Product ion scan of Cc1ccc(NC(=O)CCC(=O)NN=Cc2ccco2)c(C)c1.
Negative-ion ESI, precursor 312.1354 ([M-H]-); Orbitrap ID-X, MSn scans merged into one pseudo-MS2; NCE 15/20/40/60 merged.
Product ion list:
41.998 8 CNO-
53.003 5 C3HO-
55.019 7 C3H3O-
81.046 8 C4H5N2-
97.017 6 C4H3NO2-
98.025 7 C4H4NO2-
109.040 38 C5H5N2O-
120.082 29 C8H10N-
130.066 8 C9H8N-
146.061 8 C9H8NO-
155.074 7
156.082 67 C11H10N-
158.097 6 C11H12N-
174.092 86 C11H12NO-
191.046 5 C9H7N2O3-
202.087 100 C12H12NO2-
